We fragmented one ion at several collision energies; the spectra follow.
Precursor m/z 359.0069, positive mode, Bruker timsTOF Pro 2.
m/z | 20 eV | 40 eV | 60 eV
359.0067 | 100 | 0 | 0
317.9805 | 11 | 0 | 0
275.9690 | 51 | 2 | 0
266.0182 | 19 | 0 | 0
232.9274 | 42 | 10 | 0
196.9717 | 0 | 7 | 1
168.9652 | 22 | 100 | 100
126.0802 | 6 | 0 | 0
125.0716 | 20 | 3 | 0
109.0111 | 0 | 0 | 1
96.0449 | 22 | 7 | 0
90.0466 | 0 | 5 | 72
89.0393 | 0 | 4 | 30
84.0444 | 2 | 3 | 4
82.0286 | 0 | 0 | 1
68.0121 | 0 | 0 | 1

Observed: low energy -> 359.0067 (C13H16BrN2O3S+) base peak; high energy -> 168.9652 (C7H6Br+) base peak.
Question: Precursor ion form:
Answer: [M+H]+
Question: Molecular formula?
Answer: C13H15BrN2O3S
Question: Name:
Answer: 5-bromo-N,2-dimethyl-N-[(3-methyl-1,2-oxazol-5-yl)methyl]benzene-1-sulfonamide
Question: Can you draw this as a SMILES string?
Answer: Cc1cc(CN(C)S(=O)(=O)c2cc(Br)ccc2C)on1
